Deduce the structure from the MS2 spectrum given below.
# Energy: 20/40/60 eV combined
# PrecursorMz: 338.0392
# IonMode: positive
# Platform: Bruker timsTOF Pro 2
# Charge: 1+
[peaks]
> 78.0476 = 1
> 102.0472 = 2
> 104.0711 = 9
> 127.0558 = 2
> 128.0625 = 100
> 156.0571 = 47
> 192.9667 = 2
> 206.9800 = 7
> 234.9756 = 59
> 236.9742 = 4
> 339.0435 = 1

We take [M+H]+, so the intact neutral weighs 338.0392 - 1.0073 = 337.0319 Da.
The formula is C15H16BrNO3 (+1.7 ppm, RDBE 8).
Fragment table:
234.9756 C11H8BrO+, loss of C4H9NO2
206.9800 C10H8Br+, loss of C5H9NO3
156.0571 C11H8O+, loss of C4H9BrNO2
128.0625 C10H8+, loss of C5H9BrNO3
104.0711 C4H10NO2+, loss of C11H7BrO
Portions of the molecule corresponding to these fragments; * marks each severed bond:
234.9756 *C(=O)C1C2Cc3ccc(Br)cc3C21
206.9800 *C1C2Cc3ccc(Br)cc3C12
156.0571 *C(=O)C1C2Cc3ccc(*)cc3C21
128.0625 *c1ccc2c(c1)C1C(*)C1C2
It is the C15H16BrNO3 compound drawn as CC(C(=O)O)N(C)C(=O)C1C2Cc3ccc(Br)cc3C21.
